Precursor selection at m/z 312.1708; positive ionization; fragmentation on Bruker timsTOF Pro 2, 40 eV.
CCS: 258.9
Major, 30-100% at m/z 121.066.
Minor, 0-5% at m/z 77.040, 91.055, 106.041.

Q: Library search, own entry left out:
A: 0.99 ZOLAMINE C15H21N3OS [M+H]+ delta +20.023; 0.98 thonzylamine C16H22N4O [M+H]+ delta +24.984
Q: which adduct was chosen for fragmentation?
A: [M+H]+
Q: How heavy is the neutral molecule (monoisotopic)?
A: 311.1634
Q: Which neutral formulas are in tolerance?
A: C18H21N3O2 (+0.5 ppm), C11H18FN9O (+5.4 ppm), C10H22FN5O5 (+9.7 ppm); 26 CHNOPSFCl formulas within 10 ppm
Q: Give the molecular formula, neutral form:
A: C18H21N3O2
Q: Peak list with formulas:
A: 121.066 C8H9O+; 91.055 C7H7+
Q: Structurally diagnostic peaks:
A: 121.066 = methoxybenzyl, 91.055 = benzyl/tropylium, 77.040 = phenyl
Q: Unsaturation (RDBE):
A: 10
Q: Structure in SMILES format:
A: COc1ccc(Cn2nccc2NC(=O)CC2C=CCC2)cc1
